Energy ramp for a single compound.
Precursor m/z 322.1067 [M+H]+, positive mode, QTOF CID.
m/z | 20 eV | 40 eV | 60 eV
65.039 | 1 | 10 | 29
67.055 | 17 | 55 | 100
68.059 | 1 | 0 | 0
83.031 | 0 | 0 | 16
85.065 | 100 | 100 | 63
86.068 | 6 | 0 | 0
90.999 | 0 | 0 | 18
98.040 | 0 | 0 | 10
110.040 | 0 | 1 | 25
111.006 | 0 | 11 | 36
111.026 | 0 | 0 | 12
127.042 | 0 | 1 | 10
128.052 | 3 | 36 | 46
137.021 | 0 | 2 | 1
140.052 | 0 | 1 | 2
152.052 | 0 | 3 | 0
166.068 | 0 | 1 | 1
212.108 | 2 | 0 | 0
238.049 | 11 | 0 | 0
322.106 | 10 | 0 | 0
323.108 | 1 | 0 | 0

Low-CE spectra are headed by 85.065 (C5H9O+); high-CE spectra are headed by 67.055 (C5H7+).
Q: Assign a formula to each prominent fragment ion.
238.049 C9H8F4NO2+; 111.006 C3H2F3O+; 110.040 C6H5FN+; 90.999 C3HF2O+; 85.065 C5H9O+; 67.055 C5H7+
From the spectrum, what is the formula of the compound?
C14H15F4NO3
Compound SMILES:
O=C(CC(F)(F)F)Nc1cc(F)ccc1OCC1CCCO1
